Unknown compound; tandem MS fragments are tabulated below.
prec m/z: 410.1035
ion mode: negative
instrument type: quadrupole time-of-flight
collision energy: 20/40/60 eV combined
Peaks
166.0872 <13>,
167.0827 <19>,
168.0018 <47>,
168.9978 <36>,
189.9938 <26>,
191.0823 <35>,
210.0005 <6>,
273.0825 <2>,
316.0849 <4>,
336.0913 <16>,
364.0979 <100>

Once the [M+HCOO]- adduct is accounted for, M = 410.1035 - 44.9982 = 365.1053 Da.
Formula: C16H17ClFN5O2, -0.5 ppm, RDBE 10 (one of 107 candidates at 10 ppm).
Formulas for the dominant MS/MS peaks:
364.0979 C16H16ClFN5O2-, loss of formic acid from the adduct (CH2O2)
167.0827 C8H11N2O2-, loss of C9H7ClFN3O2
Explained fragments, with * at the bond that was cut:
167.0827 *C(=O)NC1(C(N)=O)CCCCC1
On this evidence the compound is N-(1-carbamoylcyclohexyl)-1-(3-chloro-2-fluorophenyl)-1H-1,2,3-triazole-4-carboxamide (C16H17ClFN5O2), SMILES NC(=O)C1(NC(=O)c2cn(-c3cccc(Cl)c3F)nn2)CCCCC1.
